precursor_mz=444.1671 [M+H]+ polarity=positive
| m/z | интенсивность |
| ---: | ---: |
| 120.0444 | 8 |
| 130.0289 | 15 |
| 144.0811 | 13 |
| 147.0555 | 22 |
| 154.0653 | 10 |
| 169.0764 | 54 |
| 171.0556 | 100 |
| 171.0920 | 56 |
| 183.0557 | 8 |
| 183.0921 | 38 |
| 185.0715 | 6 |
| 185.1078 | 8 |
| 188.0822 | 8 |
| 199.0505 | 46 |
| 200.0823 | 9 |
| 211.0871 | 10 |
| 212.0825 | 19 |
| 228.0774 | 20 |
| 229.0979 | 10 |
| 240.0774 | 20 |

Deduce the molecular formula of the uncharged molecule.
C24H21N5O4
Major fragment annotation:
171.0920 C11H11N2+; 171.0556 C10H7N2O+; 169.0764 C11H9N2+
Where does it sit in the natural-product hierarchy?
Alkaloids; Anthranilic acid alkaloids
What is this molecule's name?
Cottoquinazoline F
Inferred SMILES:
CC1NC2N(C1=O)c1ccccc1C21CC2C(=O)N(C)C(O1)c1nc3ccccc3c(=O)n12
Natural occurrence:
Aspergillus fischeri
Instrument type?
Orbitrap ID-X
Which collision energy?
NCE 60%
